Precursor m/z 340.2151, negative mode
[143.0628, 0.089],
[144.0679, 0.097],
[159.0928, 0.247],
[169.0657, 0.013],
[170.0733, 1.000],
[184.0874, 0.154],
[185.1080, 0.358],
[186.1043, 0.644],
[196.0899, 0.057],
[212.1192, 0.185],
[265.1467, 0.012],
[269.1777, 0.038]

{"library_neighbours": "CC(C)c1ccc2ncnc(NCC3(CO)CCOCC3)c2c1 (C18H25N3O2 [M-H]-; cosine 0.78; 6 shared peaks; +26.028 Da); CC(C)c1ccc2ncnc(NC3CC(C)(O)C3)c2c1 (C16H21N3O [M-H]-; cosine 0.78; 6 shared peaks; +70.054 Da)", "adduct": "[M-H]-", "neutral_mass": "341.2216", "candidate_formulas": "C11H29ClFN9 (+1.5 ppm), C19H27N5O (+2.4 ppm), C13H29F2N5O3 (-4.3 ppm); 17 CHNOPSFCl formulas within 10 ppm", "formula": "C19H27N5O", "rdbe": "9", "name": "N-methyl-2-(4-{[6-(propan-2-yl)quinazolin-4-yl]amino}piperidin-1-yl)acetamide", "smiles": "CNC(=O)CN1CCC(Nc2ncnc3ccc(C(C)C)cc23)CC1", "instrument": "Bruker timsTOF Pro 2", "collision_energy": "60 eV", "ccs": "196.6"}
